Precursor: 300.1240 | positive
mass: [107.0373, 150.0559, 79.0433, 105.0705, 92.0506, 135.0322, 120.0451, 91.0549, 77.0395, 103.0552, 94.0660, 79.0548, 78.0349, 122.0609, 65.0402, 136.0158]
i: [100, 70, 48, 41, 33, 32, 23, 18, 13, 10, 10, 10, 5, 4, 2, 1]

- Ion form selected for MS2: [M+H]+
- Molecular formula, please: C17H17NO4
- What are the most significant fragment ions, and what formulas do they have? 150.0559 C8H8NO2+, 135.0322 C7H5NO2+, 107.0373 C6H5NO+, 105.0705 C8H9+, 92.0506 C6H6N+
- Going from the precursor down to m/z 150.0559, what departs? C9H10O2
- Which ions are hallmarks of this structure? 91.0549 = benzyl/tropylium, 77.0395 = phenyl
- How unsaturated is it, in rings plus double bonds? 10
- SMILES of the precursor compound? COc1cc(NC(=O)CCc2ccccc2)ccc1C(=O)O
- Which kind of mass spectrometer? Bruker timsTOF Pro 2
- Collision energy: 60 eV
